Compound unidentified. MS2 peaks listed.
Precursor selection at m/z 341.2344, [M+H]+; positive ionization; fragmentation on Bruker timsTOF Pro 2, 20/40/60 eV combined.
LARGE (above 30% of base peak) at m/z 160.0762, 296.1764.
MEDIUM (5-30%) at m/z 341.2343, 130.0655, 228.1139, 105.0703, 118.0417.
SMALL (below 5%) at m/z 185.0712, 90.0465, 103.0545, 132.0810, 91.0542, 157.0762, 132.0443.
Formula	C20H28N4O
Smiles	CN(C)CCN(C(=O)c1ccc(Cn2ccnc2)cc1)C1CCCC1
